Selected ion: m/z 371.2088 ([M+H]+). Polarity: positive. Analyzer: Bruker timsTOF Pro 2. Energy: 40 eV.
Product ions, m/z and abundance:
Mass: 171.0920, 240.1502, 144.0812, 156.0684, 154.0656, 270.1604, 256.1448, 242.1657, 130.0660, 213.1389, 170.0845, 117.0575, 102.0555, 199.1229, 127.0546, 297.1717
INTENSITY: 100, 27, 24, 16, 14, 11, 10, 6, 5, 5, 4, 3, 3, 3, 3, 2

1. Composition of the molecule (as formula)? C20H26N4O3
2. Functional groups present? ester; amide; primary amine; benzene ring; pyrazole
3. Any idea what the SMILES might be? CCOC(=O)C(N)C(=O)N1Cc2cnn(-c3ccccc3)c2CC(C)(C)C1
